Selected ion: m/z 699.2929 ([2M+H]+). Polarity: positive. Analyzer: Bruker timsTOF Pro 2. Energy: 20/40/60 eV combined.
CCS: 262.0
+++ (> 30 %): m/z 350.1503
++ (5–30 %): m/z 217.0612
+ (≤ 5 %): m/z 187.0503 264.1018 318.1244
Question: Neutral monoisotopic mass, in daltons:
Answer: 349.1426
Question: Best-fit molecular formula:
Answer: C20H19N3O3
Question: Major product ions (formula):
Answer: 350.1503 C20H20N3O3+, 217.0612 C11H9N2O3+
Question: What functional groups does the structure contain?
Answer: amide, methoxy, benzene ring
Question: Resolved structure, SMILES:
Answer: COCc1nnc(-c2cccc(C(=O)N3CCc4ccc(C)cc43)c2)o1
